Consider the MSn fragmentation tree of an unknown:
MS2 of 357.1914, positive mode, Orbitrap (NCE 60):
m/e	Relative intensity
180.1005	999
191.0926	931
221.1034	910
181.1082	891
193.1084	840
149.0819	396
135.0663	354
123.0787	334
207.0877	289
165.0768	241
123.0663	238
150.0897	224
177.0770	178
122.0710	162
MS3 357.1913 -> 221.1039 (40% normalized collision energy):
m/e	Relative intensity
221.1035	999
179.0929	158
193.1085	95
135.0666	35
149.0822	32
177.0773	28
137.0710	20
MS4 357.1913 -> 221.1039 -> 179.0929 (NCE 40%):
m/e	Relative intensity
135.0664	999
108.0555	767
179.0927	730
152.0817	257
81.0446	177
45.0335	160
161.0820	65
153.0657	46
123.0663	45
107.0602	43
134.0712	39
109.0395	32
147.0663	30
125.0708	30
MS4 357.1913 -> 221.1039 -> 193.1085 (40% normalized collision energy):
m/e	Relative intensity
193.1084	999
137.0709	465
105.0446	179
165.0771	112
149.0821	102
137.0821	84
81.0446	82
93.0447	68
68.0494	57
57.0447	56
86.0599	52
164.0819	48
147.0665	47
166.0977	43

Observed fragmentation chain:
C19H25N4O3+ -(C9H12O)-> C10H13N4O2+ -(C2H2O)-> C8H11N4O+
C19H25N4O3+ -(C9H12O)-> C10H13N4O2+ -(CO)-> C9H13N4O+
Which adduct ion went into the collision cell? [M+H]+
Predicted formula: C19H24N4O3
SMILES: CC(C)c1ccc(OCC(=O)Nc2cc(N3CCOCC3)ncn2)cc1
